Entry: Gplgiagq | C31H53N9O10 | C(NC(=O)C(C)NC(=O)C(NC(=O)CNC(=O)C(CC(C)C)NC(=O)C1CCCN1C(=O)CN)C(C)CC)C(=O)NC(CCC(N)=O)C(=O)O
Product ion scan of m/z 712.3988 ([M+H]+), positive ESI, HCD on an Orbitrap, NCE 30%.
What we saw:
410.2768	77	C20H36N5O4+
325.1871	75	C15H25N4O4+
204.0985	83	C7H14N3O4+
155.0817	100	C7H11N2O2+
147.0761	73	C5H11N2O3+
70.0649	80	C4H8N+
